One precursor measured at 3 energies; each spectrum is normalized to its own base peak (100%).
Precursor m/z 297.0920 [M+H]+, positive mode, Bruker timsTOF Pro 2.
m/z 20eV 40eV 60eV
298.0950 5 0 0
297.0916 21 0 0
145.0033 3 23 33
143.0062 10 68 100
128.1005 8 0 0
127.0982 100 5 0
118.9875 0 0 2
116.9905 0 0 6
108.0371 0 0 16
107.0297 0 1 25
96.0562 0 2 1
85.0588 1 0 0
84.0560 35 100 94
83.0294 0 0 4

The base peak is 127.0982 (C5H11N4+) when the collision energy is low and 143.0062 (C7H5ClF+) when it is high.
- Annotate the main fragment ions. 143.0062 C7H5ClF+; 127.0982 C5H11N4+; 108.0371 C7H5F+; 107.0297 C7H4F+; 84.0560 C3H6N3+
- Formula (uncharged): C13H14ClFN4O
- What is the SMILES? CN(Cc1ncnn1C)C(=O)Cc1c(F)cccc1Cl
